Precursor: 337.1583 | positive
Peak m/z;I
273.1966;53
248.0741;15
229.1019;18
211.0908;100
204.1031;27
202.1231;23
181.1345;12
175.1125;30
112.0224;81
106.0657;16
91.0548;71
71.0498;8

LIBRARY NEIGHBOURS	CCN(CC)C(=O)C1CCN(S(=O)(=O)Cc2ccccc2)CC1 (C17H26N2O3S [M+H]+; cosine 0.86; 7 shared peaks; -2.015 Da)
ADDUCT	[M+H]+
NEUTRAL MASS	336.1508
CANDIDATE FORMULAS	C17H24N2O3S (+0.8 ppm), C10H24N8OS2 (-1.3 ppm), C10H21FN8O2S (+5.4 ppm), C14H26Cl2N4O (+7.9 ppm), C14H25ClF4O2 (+9.2 ppm); 50 CHNOPSFCl formulas within 10 ppm
FORMULA	C17H24N2O3S
FRAGMENTS	229.1019 C10H17N2O2S+; 211.0908 C10H15N2OS+; 112.0224 C5H6NS+; 106.0657 C7H8N+; 91.0548 C7H7+
SMILES	O=C(C1CCN(S(=O)(=O)Cc2ccccc2)CC1)N(C)C1CC1
INSTRUMENT	Bruker timsTOF Pro 2
COLLISION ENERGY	20 eV
CCS	175.7
